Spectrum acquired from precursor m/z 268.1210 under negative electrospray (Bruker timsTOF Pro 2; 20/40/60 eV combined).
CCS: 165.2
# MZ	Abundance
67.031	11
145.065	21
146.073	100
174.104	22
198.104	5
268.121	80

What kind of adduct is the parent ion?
[M-H]-
Suggest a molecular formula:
C14H15N5O
Top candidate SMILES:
CCn1c(NC(=O)c2cc[nH]n2)nc2cc(C)ccc21
Exam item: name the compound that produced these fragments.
N-(1-ethyl-5-methyl-1H-1,3-benzodiazol-2-yl)-1H-pyrazole-3-carboxamide
